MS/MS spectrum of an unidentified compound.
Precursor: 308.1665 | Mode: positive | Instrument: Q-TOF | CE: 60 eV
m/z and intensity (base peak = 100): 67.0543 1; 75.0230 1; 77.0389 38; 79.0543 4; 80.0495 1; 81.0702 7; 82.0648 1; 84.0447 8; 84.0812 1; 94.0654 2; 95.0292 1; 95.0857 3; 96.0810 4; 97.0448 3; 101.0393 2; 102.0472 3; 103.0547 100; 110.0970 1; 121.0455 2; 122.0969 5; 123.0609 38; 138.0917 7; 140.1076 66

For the [M+H]+ case the neutral comes to 308.1665 - 1.0073 = 307.1592 Da.
21 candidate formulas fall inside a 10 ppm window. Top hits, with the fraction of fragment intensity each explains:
C17H22FNO3 +2.8 ppm, 100%
C13H21N7S +4.3 ppm, 85%
C15H19F2N5 -5.3 ppm, 100%
C20H21NO2 +6.5 ppm, 85%
Candidates C17H22FNO3 and C15H19F2N5 explain the spectrum equally; C17H22FNO3 is correct (+2.8 ppm, RDBE 7).
Proposed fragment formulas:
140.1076 C8H14NO+, loss of C9H9FO2
138.0917 C8H12NO+, loss of C9H11FO2
123.0609 C8H8F+, loss of C9H15NO3
122.0969 C8H12N+, loss of C9H11FO3
103.0547 C8H7+, loss of C9H16FNO3
84.0447 C4H6NO+, loss of C13H17FO2
81.0702 C6H9+, loss of C11H14FNO3
79.0543 C6H7+, loss of C11H16FNO3
77.0389 C6H5+, loss of C11H18FNO3; phenyl
Substructures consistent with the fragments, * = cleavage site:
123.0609 *C(C)c1ccccc1F
103.0547 *c1ccccc1C(*)C
79.0543 *c1ccccc1*
77.0389 *c1ccccc1*
Match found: C17H22FNO3 / Fc1ccccc1C(C)C(=O)N1CCCCC1CCC(=O)O
